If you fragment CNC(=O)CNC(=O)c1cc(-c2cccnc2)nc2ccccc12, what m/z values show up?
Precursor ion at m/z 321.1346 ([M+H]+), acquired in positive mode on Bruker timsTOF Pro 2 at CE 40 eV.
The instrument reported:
# mass	rel_int	ion
205.077	56	C14H9N2+
206.084	67	C14H10N2+
233.071	10	C15H9N2O+
262.098	100	C16H12N3O+
Ion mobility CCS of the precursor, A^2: 185.4
